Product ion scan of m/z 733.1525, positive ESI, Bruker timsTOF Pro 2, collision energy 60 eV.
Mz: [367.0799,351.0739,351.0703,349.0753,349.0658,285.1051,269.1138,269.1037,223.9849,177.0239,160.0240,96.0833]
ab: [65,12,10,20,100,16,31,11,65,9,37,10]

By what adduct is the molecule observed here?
[2M+H]+
Formula:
C16H18N2O4S2
Formula, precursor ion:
C32H37N4O8S4+
SMILES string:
n1c(S(=O)(=O)N2CCCC(CC(=O)O)C2)csc1-c1ccccc1
Any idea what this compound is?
2-{1-[(2-phenyl-1,3-thiazol-4-yl)sulfonyl]piperidin-3-yl}acetic acid
